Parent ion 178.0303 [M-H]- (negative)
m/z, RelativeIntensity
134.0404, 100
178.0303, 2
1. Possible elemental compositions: C4H7ClFN5 (+1.0 ppm), C12H5NO (+2.6 ppm), C9H6FNO2 (-3.8 ppm)
2. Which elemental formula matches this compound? C9H6FNO2
3. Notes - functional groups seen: carboxylic acid; benzene ring; indole; aryl fluoride
4. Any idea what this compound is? 5-fluoro-1H-indole-3-carboxylic acid
5. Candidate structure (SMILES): c1cc(F)cc2c(C(=O)O)c[nH]c12
6. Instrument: Orbitrap ID-X
7. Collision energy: NCE 30%
